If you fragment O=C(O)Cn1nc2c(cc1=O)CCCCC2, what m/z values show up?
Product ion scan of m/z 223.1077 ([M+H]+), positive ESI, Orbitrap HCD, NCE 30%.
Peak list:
strong (>30%): 177.1022
medium (5-30%): 205.0972 149.1072
weak (<5%): 223.1078
